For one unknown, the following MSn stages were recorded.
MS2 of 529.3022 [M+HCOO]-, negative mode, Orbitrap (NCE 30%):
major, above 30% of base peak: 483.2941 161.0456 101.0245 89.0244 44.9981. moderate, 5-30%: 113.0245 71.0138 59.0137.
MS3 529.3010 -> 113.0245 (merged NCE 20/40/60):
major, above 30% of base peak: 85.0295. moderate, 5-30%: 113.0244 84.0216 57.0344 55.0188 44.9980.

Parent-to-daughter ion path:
C27H45O10- -(C22H40O7)-> C5H5O3-
Formula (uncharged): C26H44O8. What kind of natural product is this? Terpenoids > Diterpenoids > Labdane diterpenoids. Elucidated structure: C=C1C(OC2OC(CO)C(O)C(O)C2O)CC2C(C)(C)C(O)CCC2(C)C1CCC(C)=CCO. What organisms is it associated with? Acanthospermum hispidum.
